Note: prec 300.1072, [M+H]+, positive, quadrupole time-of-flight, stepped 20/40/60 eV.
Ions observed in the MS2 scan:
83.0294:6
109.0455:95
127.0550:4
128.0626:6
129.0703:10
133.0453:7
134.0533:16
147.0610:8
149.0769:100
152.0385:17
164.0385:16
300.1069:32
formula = C14H18FNO3S
name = 2-(ethanesulfonyl)-1-[2-(3-fluorophenyl)pyrrolidin-1-yl]ethan-1-one
smiles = CCS(=O)(=O)CC(=O)N1CCCC1c1cccc(F)c1
